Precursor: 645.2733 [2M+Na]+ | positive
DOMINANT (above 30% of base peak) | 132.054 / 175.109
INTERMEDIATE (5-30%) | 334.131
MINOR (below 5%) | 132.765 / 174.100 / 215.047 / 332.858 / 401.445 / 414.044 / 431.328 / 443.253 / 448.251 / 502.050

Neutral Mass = 311.1416
Formula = C13H21N5O2S
Fragments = 174.100 C8H13N3Na+; 132.054 C5H7N3Na+
Rdbe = 6
Smiles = CCn1cc(S(=O)(=O)Nc2n[nH]c(C)c2CC(C)C)cn1
Instrument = Bruker timsTOF Pro 2
Collision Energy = 60 eV
Ccs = 250.3
